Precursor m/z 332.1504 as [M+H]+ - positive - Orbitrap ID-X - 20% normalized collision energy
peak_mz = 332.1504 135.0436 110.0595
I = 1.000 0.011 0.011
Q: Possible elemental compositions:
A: C19H17N5O (-0.6 ppm), C11H19ClFN9 (-1.4 ppm), C16H23F2NO2S (+4.1 ppm); 22 CHNOPSFCl formulas within 5 ppm
Q: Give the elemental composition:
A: C19H17N5O
Q: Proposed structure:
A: C(c1ccccn1)n1cnc2c(cnn2-c2ccc(C)cc2C)c1=O
